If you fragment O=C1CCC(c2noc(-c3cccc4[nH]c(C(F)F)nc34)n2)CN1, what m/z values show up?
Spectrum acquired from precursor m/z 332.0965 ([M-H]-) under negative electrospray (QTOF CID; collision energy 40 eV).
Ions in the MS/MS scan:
strong (>30%): 188.027 192.038
medium (5-30%): 125.014 138.067 168.020 172.032 235.044 332.097
CCS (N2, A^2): 179.3
